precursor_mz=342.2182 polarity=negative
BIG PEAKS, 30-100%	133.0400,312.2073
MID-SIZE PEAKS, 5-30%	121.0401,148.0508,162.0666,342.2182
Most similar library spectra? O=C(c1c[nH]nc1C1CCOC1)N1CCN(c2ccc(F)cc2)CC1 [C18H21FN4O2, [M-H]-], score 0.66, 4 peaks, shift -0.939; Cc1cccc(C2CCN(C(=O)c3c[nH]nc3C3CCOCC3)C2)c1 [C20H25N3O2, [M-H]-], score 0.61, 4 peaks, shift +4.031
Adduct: [M-H]-
Neutral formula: C20H29N3O2
Peak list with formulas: 312.2073 C19H26N3O-; 162.0666 C8H8N3O-; 148.0508 C7H6N3O-; 133.0400 C7H5N2O-; 121.0401 C6H5N2O-
What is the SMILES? CN(CC12CC3CC(CC(C3)C1)C2)C(=O)c1cn[nH]c1C1CCOC1
Instrument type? Orbitrap ID-X
Which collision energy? NCE 75
